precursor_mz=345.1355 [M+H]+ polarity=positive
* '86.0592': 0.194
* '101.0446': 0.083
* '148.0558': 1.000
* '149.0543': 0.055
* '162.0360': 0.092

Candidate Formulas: C17H17FN4O3 (-0.7 ppm), C9H21FN6O5S (+1.2 ppm), C11H22ClFN4O5 (+5.7 ppm), C18H26Cl2O2 (-8.0 ppm); 71 CHNOPSFCl formulas within 10 ppm
Formula: C17H17FN4O3
Name: 2-(5-fluoro-1H-indol-3-yl)-1-[3-(5-methyl-1,3,4-oxadiazol-2-yl)morpholin-4-yl]ethan-1-one
Smiles: Cc1nnc(C2COCCN2C(=O)Cc2c[nH]c3ccc(F)cc23)o1
Instrument: Bruker timsTOF Pro 2
Collision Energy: 60 eV
Ccs: 173.1
